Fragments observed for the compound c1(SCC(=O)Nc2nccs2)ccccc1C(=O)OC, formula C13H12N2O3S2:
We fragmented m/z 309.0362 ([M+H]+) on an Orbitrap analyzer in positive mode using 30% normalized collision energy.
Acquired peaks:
peak	mass/charge	intensity	label
1	101.017	82.5	C3H5N2S+
2	113.017	42.9	C4H5N2S+
3	126.996	33.3	C4H3N2OS+
4	167.016	16.0	C8H7O2S+
5	181.032	31.1	C9H9O2S+
6	233.020	16.9	C11H9N2S2+
7	235.000	100.0
8	277.010	12.4	C12H9N2O2S2+
